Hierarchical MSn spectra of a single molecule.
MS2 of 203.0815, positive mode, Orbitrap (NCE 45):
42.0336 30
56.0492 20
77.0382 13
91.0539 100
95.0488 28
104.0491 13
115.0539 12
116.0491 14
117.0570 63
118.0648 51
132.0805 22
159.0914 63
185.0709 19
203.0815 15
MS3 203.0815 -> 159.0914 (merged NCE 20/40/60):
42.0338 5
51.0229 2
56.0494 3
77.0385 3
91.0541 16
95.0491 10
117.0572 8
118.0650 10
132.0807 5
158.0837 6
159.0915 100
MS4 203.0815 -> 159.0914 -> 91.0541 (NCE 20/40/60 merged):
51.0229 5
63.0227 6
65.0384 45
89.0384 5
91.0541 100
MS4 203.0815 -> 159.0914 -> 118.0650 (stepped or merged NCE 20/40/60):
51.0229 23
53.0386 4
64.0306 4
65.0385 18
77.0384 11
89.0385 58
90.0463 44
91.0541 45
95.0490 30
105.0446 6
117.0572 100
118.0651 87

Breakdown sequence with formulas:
C11H11N2O2+ -(CO2)-> C10H11N2+ -(C2H3N)-> C8H8N+
{"adduct": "[M+H]+", "formula": "C11H10N2O2", "smiles": "Cn1nc(-c2ccccc2)cc1C(=O)O"}
